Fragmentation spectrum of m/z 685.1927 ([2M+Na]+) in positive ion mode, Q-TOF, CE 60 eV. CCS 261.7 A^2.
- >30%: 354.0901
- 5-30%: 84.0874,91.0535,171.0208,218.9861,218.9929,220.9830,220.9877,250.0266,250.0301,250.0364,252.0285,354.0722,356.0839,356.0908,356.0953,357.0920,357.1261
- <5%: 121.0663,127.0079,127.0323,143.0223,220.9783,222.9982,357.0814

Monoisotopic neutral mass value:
331.1009
Fragment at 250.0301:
C9H13ClNO3S+
Formula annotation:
C15H22ClNO3S
Tentative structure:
c1(C)cc(OC)c(S(=O)(=O)N(C)C2CCCCC2)cc1Cl
What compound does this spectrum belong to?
5-chloro-N-cyclohexyl-2-methoxy-N,4-dimethylbenzene-1-sulfonamide
